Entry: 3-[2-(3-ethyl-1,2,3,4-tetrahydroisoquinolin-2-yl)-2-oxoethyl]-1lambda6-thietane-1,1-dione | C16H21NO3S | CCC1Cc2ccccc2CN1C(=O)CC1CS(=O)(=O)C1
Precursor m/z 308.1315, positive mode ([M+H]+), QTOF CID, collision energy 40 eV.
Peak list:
strong (>30%): 132.081 160.113 214.123
medium (5-30%): 117.070 129.070 130.068 131.079 143.086 144.085 145.099 158.097 202.123 228.139 242.155
weak (<5%): 118.067 128.063 162.128 186.092 186.128 200.107
CCS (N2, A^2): 170.5
